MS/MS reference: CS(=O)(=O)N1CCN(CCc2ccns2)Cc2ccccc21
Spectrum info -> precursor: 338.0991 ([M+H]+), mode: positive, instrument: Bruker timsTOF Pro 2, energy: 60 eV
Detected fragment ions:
1) (91.0547 : 0.37) <C7H7+>
2) (112.0221 : 0.14) <C5H6NS+>
3) (117.0579 : 0.45) <C8H7N+>
4) (118.0657 : 0.68) <C8H8N+>
5) (120.0814 : 0.34) <C8H10N+>
6) (132.0813 : 1.00) <C9H10N+>
7) (159.0922 : 0.17) <C10H11N2+>
8) (161.1078 : 0.71) <C10H13N2+>
CCS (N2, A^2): 170.5
